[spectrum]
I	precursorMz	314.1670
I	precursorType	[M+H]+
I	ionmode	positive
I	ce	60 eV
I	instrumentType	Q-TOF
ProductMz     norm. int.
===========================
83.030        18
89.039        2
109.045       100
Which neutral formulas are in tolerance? C20H24ClN (0.0 ppm), C9H23N5O7 (-0.1 ppm), C18H20FN3O (+2.2 ppm); 27 CHNOPSFCl formulas within 10 ppm. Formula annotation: C18H20FN3O. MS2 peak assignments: 109.045 C7H6F+. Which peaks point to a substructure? 109.045 = fluorobenzyl. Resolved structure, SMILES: O=C(c1cnccn1)N(Cc1ccccc1F)C1CCCCC1. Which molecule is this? N-cyclohexyl-N-[(2-fluorophenyl)methyl]pyrazine-2-carboxamide.
